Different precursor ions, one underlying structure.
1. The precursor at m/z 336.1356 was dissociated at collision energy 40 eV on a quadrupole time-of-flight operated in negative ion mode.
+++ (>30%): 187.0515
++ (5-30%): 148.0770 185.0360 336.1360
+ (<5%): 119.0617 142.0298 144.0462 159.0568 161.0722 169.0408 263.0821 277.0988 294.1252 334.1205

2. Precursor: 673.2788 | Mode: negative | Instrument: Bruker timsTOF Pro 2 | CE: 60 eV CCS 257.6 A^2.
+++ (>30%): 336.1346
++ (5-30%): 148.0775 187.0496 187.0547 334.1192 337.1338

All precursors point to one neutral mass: 337.1429 from 336.1356 as [M-H]-, 337.1430 from 673.2788 as [2M-H]-.
1. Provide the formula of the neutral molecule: C19H19N3O3
2. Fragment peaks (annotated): from the [2M-H]- precursor, 336.1346 C19H18N3O3-; 187.0496 C10H7N2O2-; 148.0775 C9H10NO-
3. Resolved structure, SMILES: O=C(c1cccc(C(=O)Nc2ccc3c(c2)NC(=O)CC3)c1)N(C)C
